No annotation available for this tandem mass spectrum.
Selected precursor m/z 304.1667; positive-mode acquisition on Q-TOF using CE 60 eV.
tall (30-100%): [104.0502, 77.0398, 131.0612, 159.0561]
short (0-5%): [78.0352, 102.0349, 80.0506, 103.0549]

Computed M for [M+H]+: 304.1667 - 1.0073 = 303.1594
22 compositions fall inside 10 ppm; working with C16H21N3O3 (+3.7 ppm; RDBE 8).
Here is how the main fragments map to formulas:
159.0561 C9H7N2O+, loss of C7H15NO2
131.0612 C8H7N2+, loss of C8H15NO3
77.0398 C6H5+, loss of C10H17N3O3; phenyl
Our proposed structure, c12n[nH]cc1cc(C)cc2C(=O)N1CCCC(OCCO)C1, matches the formula C16H21N3O3.
